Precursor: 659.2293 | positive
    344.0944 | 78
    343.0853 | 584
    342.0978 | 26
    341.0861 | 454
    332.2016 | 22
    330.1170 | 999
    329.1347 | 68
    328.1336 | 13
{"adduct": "[2M+H]+", "neutral_mass": "329.1100", "formula": "C13H14F3N5O2", "precursor_ion": "C26H29F6N10O4+", "fragments": "330.1170 C13H15F3N5O2+", "instrument": "Bruker timsTOF Pro 2", "collision_energy": "20 eV", "ccs": "227.1"}
